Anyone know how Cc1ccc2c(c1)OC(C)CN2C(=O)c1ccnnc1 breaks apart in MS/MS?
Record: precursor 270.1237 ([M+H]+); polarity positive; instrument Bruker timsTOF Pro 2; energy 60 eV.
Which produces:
> 30 %: m/z 146.0610, 134.0605, 130.0657, 118.0653, 115.0548, 107.0497, 91.0549, 80.0377, 79.0549, 77.0394
5–30 %: m/z 147.0680, 117.0577, 103.0551
Ion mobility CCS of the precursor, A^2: 165.6
